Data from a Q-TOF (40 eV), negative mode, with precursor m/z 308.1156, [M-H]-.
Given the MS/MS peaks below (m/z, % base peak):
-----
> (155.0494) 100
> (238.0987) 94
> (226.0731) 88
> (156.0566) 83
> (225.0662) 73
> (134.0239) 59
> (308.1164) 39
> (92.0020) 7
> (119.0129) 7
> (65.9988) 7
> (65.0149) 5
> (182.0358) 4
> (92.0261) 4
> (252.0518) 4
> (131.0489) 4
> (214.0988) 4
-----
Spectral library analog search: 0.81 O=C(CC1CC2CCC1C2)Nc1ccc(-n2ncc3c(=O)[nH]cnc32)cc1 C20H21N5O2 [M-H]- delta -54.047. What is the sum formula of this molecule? C16H15N5O2. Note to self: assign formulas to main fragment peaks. 252.0518 C12H6N5O2-; 226.0731 C11H8N5O-; 155.0494 C11H7O-; 131.0489 C9H7O-. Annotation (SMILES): CC1CC1C(=O)Nc1ccc(-n2ncc3c(=O)[nH]cnc32)cc1. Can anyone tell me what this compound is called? (1R,2R)-2-methyl-N-(4-{4-oxo-1H,4H,5H-pyrazolo[3,4-d]pyrimidin-1-yl}phenyl)cyclopropane-1-carboxamide.
